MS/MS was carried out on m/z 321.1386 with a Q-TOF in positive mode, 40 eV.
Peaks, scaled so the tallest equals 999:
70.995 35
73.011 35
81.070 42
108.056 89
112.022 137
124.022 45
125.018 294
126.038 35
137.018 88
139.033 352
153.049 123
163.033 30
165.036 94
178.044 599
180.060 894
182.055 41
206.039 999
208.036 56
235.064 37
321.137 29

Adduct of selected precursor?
[M+H]+
What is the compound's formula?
C15H20N4O2S
Which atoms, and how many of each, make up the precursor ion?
C15H21N4O2S+
SMILES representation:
Cc1nc(-c2cnn(C)c2)sc1C(=O)NCCC1CCCO1
